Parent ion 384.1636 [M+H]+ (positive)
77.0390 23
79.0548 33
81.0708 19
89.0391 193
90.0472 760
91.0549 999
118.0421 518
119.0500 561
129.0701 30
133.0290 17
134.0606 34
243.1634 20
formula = C22H25NO3S
fragments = 134.0606 C8H8NO+; 119.0500 C8H7O+; 118.0421 C8H6O+; 91.0549 C7H7+; 90.0472 C7H6+; 89.0391 C7H5+; 79.0548 C6H7+
diagnostic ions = 91.0549 = benzyl/tropylium, 77.0390 = phenyl
smiles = O=S(=O)(Cc1cccc(C(=O)N2CCCC2C2CCC2)c1)c1ccccc1
instrument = Bruker timsTOF Pro 2
collision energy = 60 eV
ccs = 195.1
